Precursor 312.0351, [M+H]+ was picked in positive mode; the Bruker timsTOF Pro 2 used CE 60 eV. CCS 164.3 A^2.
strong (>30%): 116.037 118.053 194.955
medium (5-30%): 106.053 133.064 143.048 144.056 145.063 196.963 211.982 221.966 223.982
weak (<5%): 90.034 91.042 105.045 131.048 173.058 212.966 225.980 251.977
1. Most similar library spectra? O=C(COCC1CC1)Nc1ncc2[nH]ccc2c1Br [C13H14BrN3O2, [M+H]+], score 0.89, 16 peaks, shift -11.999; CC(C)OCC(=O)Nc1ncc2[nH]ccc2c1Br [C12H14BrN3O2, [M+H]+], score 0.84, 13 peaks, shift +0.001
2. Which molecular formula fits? C12H14BrN3O2
3. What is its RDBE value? 7
4. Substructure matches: amide, pyridine, aryl bromide
5. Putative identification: N-{4-bromo-1H-pyrrolo[2,3-b]pyridin-6-yl}-2-(propan-2-yloxy)acetamide
6. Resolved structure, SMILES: CC(C)OCC(=O)Nc1cc(Br)c2cc[nH]c2n1
